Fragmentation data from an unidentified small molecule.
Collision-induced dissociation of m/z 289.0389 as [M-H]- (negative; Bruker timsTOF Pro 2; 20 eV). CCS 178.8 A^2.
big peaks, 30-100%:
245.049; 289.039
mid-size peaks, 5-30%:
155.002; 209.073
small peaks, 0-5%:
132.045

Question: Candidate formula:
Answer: C14H11ClN2O3
Question: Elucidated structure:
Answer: O=C(O)c1cccc(CNC(=O)c2ccc(Cl)cn2)c1
